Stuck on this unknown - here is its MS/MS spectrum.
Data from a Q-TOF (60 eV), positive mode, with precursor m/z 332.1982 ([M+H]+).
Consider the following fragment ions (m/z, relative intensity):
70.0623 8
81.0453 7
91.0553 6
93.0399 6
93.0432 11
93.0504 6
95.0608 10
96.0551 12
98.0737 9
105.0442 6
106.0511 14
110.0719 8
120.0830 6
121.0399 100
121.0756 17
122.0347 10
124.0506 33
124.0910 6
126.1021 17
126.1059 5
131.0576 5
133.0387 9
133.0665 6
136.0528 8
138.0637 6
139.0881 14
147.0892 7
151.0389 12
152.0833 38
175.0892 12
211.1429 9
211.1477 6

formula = C18H25N3O3
smiles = O=C(NC1CC(O)C12CCOCC2)c1ccc(NCC2CC2)nc1
